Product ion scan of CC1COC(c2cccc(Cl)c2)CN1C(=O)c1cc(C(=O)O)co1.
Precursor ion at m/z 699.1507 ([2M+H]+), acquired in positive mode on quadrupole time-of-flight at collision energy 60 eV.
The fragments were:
mz_values = { 86.0611, 139.0033, 194.0737, 197.0450, 292.0380, 332.0683 };
intensity_values = { 6, 100, 18, 23, 14, 16 };
ion = ["C4H8NO+", "C6H3O4+", "C11H13ClN+", "C9H9O5+", "C14H11ClNO4+", "C17H15ClNO4+"]
